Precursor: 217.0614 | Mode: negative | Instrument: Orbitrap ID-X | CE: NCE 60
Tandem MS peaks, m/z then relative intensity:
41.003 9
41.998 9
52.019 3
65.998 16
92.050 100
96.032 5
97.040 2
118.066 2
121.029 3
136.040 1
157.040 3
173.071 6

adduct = [M-H]-
formula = C11H10N2O3
diagnostic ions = 41.998 = cyanate
groups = carboxylic acid; lactam; benzene ring
smiles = CC1=NN(c2ccc(C(=O)O)cc2)C(=O)C1
